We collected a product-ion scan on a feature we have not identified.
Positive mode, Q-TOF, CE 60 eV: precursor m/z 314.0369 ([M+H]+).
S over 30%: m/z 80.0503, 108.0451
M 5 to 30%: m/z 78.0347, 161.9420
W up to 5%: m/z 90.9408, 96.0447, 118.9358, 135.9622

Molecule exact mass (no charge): 313.0288
The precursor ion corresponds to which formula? C12H13ClN3O3S+
Based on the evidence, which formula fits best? C12H12ClN3O3S
Functional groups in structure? amide; pyridine; aryl chloride
Which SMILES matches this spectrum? CCOc1ncccc1CNC(=O)c1snc(O)c1Cl
